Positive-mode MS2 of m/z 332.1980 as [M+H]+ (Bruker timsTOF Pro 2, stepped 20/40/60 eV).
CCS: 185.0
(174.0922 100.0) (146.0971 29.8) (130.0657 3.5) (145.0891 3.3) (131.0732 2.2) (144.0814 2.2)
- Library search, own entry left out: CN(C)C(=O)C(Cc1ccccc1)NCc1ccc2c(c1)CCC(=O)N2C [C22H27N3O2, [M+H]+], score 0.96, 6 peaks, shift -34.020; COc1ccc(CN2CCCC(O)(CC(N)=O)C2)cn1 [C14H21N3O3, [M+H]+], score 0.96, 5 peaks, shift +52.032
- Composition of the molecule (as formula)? C18H25N3O3
- Annotated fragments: 174.0922 C11H12NO+, 146.0971 C10H12N+, 145.0891 C10H11N+, 130.0657 C9H8N+
- Loss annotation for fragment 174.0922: C7H14N2O2
- Sum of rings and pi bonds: 8
- Enter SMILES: COCC1(C(N)=O)CCCN1Cc1ccc2c(c1)CCC(=O)N2C
